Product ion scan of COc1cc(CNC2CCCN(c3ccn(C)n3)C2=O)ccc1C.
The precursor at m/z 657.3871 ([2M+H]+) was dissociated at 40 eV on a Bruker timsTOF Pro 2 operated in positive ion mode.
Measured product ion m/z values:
135.0807 56
150.1035 8
195.1251 6
232.1433 3
284.1760 26
311.1866 9
329.1979 100
Collision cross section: 255.5
